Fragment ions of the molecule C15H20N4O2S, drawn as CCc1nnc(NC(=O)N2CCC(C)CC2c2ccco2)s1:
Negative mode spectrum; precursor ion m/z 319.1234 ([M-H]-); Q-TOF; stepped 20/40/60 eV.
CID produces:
- INTENSE: 164.1083 [C10H14NO-]	232.1094	319.1233 [C15H19N4O2S-]
- FAINT: 136.1143 [C9H14N-]	247.1195
